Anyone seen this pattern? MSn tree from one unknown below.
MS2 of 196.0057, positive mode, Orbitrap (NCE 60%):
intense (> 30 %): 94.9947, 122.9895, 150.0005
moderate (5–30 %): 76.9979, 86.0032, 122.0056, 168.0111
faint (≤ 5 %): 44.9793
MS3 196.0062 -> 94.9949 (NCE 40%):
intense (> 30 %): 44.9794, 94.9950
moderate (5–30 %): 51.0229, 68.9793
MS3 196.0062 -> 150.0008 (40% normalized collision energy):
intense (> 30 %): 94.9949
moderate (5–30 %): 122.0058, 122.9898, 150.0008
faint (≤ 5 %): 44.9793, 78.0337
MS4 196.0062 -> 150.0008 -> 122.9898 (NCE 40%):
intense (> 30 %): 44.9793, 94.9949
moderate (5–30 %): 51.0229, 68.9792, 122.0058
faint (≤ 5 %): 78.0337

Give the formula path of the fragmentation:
C8H6NO3S+ -(CH2O2)-> C7H4NOS+ -(CHN)-> C6H3OS+
1. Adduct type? [M+H]+
2. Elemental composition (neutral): C8H5NO3S
3. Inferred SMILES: O=C(O)c1cc2ccsc2c(=O)[nH]1
